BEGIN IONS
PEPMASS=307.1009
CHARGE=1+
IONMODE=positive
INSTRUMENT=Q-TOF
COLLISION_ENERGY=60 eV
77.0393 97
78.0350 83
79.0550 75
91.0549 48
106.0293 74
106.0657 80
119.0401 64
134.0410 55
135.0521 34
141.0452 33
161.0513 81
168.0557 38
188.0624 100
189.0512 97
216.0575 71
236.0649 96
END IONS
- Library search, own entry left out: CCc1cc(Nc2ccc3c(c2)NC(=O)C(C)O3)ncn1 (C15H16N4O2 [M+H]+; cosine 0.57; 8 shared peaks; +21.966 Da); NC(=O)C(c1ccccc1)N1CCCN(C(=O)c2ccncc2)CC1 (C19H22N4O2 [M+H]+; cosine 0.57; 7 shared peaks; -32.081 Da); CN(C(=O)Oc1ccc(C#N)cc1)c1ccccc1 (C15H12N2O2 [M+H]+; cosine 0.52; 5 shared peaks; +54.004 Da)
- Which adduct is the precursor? [M+H]+
- What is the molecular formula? C14H12F2N4O2
- Parent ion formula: C14H13F2N4O2+
- What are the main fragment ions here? 236.0649 C11H8F2N3O+, 168.0557 C10H6N3+, 106.0293 C6H4NO+
- Top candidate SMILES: CC1Oc2ccc(Nc3cc(C(F)F)ncn3)cc2NC1=O
- Compound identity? 6-{[6-(difluoromethyl)pyrimidin-4-yl]amino}-2-methyl-3,4-dihydro-2H-1,4-benzoxazin-3-one
